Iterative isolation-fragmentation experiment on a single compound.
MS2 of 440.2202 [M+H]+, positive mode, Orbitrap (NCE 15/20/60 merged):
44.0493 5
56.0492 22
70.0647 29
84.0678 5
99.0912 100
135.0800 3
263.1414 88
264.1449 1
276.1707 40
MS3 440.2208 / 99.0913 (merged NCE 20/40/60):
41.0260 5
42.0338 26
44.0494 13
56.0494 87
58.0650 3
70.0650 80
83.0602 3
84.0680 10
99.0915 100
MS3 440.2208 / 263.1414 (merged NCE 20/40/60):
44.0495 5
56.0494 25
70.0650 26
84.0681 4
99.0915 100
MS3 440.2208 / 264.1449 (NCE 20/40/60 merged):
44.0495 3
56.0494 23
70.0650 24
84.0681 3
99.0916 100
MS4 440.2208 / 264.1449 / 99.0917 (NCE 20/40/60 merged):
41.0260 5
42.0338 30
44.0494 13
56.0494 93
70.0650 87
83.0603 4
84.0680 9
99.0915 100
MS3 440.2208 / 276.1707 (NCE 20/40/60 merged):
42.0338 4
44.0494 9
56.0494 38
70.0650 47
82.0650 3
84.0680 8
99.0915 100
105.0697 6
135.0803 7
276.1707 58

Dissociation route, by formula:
C22H27FN7O2+, minus C17H16FN5O2 gives C5H11N2+
C22H27FN7O2+, minus C10H11NO2 gives C12H16FN6+
C22H27FN7O2+, minus C7H5FN4 gives C15H22N3O2+
Give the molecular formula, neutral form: C22H26FN7O2. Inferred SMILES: COc1ccc(CCNC(=O)N2CCN(Cc3nnnn3-c3cccc(F)c3)CC2)cc1.
